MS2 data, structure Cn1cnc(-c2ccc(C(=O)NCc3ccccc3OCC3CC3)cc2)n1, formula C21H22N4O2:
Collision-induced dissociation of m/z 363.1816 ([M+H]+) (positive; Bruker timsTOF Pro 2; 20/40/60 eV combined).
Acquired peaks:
- Large [> 30 %]: 186.067 [C10H8N3O+] 203.093 [C10H11N4O+] 160.087 [C9H10N3+] 309.135 [C17H17N4O2+] 161.096 [C11H13O+] 158.072 [C9H8N3+] 107.050 [C7H7O+]
- Medium [5–30 %]: 119.050 [C8H7O+] 133.066 [C9H9O+] 91.055 [C7H7+] 257.140 363.183 [C21H23N4O2+] 105.071 [C8H9+] 77.039 [C6H5+] 104.050 [C7H6N+] 131.058
- Small [≤ 5 %]: 79.055 [C6H7+] 215.093 [C11H11N4O+] 214.135 117.045
